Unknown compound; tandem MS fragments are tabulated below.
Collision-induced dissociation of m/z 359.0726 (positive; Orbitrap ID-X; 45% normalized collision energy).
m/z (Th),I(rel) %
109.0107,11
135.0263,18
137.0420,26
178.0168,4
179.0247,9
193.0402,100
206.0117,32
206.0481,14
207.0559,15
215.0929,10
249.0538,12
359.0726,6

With [M+H]+ as the ion type, we get M = 359.0726 - 1.0073 = 358.0653.
Accurate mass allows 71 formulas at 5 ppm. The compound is C17H15ClN4OS (-0.5 ppm, 12 rings plus double bonds).
Interpreting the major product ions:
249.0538 C11H10ClN4O+, loss of C6H6S
206.0117 C9H5ClN3O+, loss of C8H11NS
137.0420 C8H9S+, loss of C9H7ClN4O
135.0263 C8H7S+, loss of C9H9ClN4O
109.0107 C6H5S+, loss of C11H11ClN4O
ID: O=C(NCCSc1ccccc1)c1cc(-n2cnnc2)ccc1Cl  FORMULA: C17H15ClN4OS
